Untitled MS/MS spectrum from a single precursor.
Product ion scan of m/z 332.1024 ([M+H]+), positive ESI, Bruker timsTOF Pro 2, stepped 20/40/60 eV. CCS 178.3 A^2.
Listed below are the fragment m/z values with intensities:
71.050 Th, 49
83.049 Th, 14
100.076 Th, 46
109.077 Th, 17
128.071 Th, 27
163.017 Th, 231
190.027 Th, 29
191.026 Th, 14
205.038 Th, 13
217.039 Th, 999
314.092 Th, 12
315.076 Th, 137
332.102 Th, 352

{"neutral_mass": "331.0944", "precursor_ion": "C14H14F4N3O2+", "fragments": "315.076 C14H11F4N2O2+, 217.039 C9H5F4N2+, 163.017 C7H3F4+, 100.076 C5H10NO+, 71.050 C4H7O+", "neutral_losses": "H3N (ammonia) to 315.076", "formula": "C14H13F4N3O2", "rdbe": "8", "groups": "primary amine; benzene ring; trifluoromethyl; aryl fluoride", "smiles": "NCC1CCOC1c1nc(-c2cc(F)ccc2C(F)(F)F)no1"}
